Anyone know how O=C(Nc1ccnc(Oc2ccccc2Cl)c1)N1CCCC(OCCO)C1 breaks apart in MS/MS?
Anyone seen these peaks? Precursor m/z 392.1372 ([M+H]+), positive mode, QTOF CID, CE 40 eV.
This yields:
**Intense, > 30 %** 247.0274
**Moderate, 5–30 %** 84.0808; 211.0504
**Faint, ≤ 5 %** 119.0244; 128.0710; 146.1178; 222.0319
CCS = 190.2
